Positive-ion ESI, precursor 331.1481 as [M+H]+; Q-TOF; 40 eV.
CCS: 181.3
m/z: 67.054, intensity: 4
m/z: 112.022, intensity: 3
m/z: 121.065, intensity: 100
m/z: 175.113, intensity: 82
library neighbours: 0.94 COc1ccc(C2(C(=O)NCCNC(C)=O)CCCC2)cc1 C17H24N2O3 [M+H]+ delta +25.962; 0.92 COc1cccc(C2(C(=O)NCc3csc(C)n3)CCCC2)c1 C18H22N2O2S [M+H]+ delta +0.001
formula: C18H22N2O2S
precursor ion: C18H23N2O2S+
smiles: COc1ccc(C2(C(=O)NCc3csc(C)n3)CCCC2)cc1
